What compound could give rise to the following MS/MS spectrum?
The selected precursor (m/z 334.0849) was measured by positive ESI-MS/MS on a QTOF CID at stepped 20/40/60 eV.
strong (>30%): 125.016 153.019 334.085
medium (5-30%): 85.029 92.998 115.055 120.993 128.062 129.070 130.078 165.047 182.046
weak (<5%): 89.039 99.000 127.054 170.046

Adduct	[M+H]+
Neutral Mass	333.0768
Precursor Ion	C17H17ClNO4+
Fragments	153.019 C7H5O4+; 125.016 C7H6Cl+; 92.998 C5HO2+
Diagnostic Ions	125.016 = chlorobenzyl
Formula	C17H16ClNO4
Rdbe	10
Groups	ester; amide; methoxy; benzene ring; furan; aryl chloride
Smiles	COC(=O)c1coc(C(=O)N2CC(Cc3ccccc3Cl)C2)c1
